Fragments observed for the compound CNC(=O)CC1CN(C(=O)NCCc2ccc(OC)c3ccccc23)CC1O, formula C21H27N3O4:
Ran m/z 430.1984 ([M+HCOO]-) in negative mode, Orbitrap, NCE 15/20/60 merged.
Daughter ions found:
44.9977 | 100
384.1925 | 22 C21H26N3O4-
157.0976 | 20 C7H13N2O2-
430.1981 | 5
203.1031 | 3
139.0872 | 3 C7H11N2O-
72.0451 | 2 C3H6NO-
159.0670 | 2
